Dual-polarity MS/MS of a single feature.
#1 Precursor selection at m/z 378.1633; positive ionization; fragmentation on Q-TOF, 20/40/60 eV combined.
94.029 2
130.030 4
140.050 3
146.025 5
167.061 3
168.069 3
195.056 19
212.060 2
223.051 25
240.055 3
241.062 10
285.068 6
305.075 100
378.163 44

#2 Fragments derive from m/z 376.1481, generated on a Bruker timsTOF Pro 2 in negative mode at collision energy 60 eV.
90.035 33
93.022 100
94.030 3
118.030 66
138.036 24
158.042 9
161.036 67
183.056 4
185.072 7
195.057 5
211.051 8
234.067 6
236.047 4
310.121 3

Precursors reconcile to 377.1560 from 378.1633 as [M+H]+; 377.1554 from 376.1481 as [M-H]-.
What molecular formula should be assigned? C19H21F2N3O3. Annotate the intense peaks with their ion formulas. from the [M+H]+ precursor, 305.075 C15H11F2N2O3+, 285.068 C15H10FN2O3+, 241.062 C13H9N2O3+, 140.050 C7H7FNO+. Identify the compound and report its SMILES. CC(C)(C)NC(=O)c1ccccc1NC(=O)c1ccnc(OCC(F)F)c1.
